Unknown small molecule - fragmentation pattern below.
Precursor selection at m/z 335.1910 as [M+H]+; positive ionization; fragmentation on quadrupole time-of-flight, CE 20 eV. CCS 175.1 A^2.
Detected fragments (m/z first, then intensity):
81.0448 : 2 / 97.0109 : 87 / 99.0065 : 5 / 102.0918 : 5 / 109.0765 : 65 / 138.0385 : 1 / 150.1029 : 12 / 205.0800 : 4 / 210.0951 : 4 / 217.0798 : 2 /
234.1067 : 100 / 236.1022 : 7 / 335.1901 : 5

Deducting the [M+H]+ adduct from the precursor gives 335.1910 - 1.0073 = 334.1837 Da.
Elemental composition C17H26N4OS (+3.0 ppm, RDBE 7), picked from 29 formulas within 10 ppm.
Identify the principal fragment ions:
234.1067 C12H16N3S+, loss of C5H11NO
210.0951 C11H16NOS+, loss of C6H11N3
205.0800 C11H13N2S+, loss of C6H14N2O
150.1029 C8H12N3+, loss of C9H15NOS
109.0765 C6H9N2+, loss of C11H18N2OS
102.0918 C5H12NO+, loss of C12H15N3S
97.0109 C5H5S+, loss of C12H22N4O
The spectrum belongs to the C17H26N4OS compound CCn1cc(CNCC(c2cccs2)N2CCOC(C)C2)cn1.
